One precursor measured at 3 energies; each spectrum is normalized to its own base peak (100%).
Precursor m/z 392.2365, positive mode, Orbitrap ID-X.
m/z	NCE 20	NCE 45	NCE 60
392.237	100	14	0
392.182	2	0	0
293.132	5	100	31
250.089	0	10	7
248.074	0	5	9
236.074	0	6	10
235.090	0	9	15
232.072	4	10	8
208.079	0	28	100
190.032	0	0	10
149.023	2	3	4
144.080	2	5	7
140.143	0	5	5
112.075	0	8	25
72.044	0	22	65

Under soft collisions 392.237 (C21H34N3O2S+) leads; under hard collisions 208.079 (C11H14NOS+) leads.
- which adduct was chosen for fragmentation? [M+H]+
- Empirical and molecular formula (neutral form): C21H33N3O2S
- SMILES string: CC1CCN(CCCNC(=O)C2CCc3sc(C(=O)N(C)C)cc3C2)CC1
- Annotated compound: N2,N2-DIMETHYL-N5-[3-(4-METHYLPIPERIDIN-1-YL)PROPYL]-4,5,6,7-TETRAHYDRO-1-BENZOTHIOPHENE-2,5-DICARBOXAMIDE
